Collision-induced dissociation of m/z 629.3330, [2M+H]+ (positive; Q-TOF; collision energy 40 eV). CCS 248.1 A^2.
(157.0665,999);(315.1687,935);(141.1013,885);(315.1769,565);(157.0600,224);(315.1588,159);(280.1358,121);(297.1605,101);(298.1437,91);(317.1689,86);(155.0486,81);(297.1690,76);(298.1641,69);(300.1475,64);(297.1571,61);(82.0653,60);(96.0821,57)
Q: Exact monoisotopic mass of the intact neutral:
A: 314.1630
Q: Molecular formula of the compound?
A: C18H22N2O3
Q: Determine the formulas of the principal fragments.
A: 315.1687 C18H23N2O3+; 280.1358 C18H18NO2+; 157.0665 C11H9O+; 157.0600 C6H9N2O3+; 141.1013 C7H13N2O+
Q: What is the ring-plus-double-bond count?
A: 9
Q: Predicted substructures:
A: amide; alcohol; benzene ring; piperidine
Q: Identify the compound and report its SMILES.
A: NC(=O)CC1(O)CCCN(C(=O)c2ccc3c(c2)CCC=C3)C1
Q: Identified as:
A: 2-[1-(7,8-dihydronaphthalene-2-carbonyl)-3-hydroxypiperidin-3-yl]acetamide
